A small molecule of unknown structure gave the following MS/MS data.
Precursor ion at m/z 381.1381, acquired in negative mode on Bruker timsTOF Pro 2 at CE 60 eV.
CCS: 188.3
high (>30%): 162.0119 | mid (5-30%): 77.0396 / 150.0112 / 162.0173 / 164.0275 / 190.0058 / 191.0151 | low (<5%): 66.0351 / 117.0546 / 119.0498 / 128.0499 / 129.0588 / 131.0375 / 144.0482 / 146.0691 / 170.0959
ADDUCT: [M-H]-
FORMULA: C22H23ClN2O2
RDBE: 12
GROUPS: amide, alcohol, benzene ring, indole, aryl chloride
SMILES: C(O)C(C1CC1)N(Cc1ccccc1)C(=O)Cc1c[nH]c2cc(Cl)ccc12
